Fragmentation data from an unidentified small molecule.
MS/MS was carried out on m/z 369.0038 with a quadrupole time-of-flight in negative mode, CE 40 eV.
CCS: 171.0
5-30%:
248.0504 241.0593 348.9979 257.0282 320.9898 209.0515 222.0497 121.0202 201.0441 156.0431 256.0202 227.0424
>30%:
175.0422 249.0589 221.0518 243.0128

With [M-H]- as the ion type, we get M = 369.0038 + 1.0073 = 370.0111.
Taking C14H9ClF2N4O2S from the 181 candidates at 10 ppm (+2.2 ppm error, RDBE 11).
Going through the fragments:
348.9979 C14H7ClFN4O2S-, loss of hydrogen fluoride (FH)
175.0422 C8H4FN4-, loss of C6H4ClFO2S
Parts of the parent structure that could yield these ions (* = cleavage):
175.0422 *Nc1cc(-c2nc[nH]n2)ccc1F
The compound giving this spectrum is 2-chloro-6-fluoro-N-[2-fluoro-5-(1H-1,2,4-triazol-3-yl)phenyl]benzene-1-sulfonamide, C14H9ClF2N4O2S, SMILES O=S(=O)(Nc1cc(-c2nc[nH]n2)ccc1F)c1c(F)cccc1Cl.
